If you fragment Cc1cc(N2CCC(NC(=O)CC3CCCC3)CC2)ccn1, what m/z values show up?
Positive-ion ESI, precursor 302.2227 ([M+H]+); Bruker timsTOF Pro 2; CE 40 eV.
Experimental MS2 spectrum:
mz;height;annotation
83.0863;3;C6H11+
108.0686;3;C6H8N2+
109.0767;8;C6H9N2+
121.0768;34;C7H9N2+
135.0926;3;C8H11N2+
147.0925;2;C9H11N2+
175.1236;50;C11H15N2+
192.1502;17;C11H18N3+
194.1548;4;C12H20NO+
302.2230;100;C18H28N3O+
CCS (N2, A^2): 183.1
